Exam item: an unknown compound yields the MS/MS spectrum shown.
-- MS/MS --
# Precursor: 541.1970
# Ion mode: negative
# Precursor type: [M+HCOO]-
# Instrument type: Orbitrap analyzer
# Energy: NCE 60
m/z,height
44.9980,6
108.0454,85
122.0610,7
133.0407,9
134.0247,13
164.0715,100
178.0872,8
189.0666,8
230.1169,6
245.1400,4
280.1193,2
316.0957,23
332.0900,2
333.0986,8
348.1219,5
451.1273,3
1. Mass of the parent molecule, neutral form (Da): 496.1990
2. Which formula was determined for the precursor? C26H30ClN6O5-
3. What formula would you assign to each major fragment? 164.0715 C9H10NO2-; 134.0247 C7H4NO2-; 108.0454 C6H6NO-
4. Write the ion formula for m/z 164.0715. C9H10NO2-
5. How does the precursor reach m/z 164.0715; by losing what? C17H20ClN5O3
6. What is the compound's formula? C25H29ClN6O3
7. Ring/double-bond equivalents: 14
8. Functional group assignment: amide; methoxy; tertiary amine; aniline nitrogen; benzene ring; piperazine; pyrimidine
9. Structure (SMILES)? CCC(=O)Nc1cccc(Oc2nc(Nc3ccc(N4CCN(C)CC4)cc3OC)ncc2Cl)c1
